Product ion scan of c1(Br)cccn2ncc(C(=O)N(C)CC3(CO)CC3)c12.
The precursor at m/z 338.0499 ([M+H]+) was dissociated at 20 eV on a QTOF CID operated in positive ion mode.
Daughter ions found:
|mass|RelativeIntensity|
|---:|---:|
|338.050|10|
|320.040|44|
|222.950|100|
|98.097|11|
Ion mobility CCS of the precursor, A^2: 163.8
